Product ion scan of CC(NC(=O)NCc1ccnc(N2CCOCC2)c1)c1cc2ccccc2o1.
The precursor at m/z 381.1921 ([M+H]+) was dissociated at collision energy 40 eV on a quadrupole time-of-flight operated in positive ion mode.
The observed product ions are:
> 30 %	145.0655,176.0827,220.1085
5–30 %	192.1135,194.1287,381.1919
≤ 5 %	117.0705,134.0846,177.1025,236.1261,237.1336
CCS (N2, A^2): 188.2
